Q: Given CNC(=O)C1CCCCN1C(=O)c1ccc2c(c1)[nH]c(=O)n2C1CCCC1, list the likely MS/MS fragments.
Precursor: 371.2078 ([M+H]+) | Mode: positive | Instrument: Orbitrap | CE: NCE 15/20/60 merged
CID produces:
151.050 [8] = C7H7N2O2+
161.034 [100] = C8H5N2O2+
229.097 [37] = C13H13N2O2+
312.171 [11] = C18H22N3O2+
340.165 [44] = C19H22N3O3+
